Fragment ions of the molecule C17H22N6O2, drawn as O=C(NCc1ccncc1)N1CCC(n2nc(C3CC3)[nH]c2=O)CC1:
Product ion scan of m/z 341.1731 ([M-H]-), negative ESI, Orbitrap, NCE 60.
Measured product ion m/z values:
         m/z            I          ion
    124.0514         1000     C5H6N3O-
    207.1253          781   C10H15N4O-
    123.0436          442     C5H5N3O-
     41.9981          176         CNO-
